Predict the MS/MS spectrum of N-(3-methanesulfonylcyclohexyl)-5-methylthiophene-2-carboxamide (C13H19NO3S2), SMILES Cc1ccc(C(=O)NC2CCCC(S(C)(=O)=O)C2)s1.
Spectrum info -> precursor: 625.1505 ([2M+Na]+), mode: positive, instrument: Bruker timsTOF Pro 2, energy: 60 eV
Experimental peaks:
ProductMz;Rel. Int.;ion
125.0034;3;C4H6NaOS+
137.0231;8;
222.0876;2;
244.0826;8;C11H18NOS2+
324.0695;100;C13H19NNaO3S2+
Ion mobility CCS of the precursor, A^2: 240.1
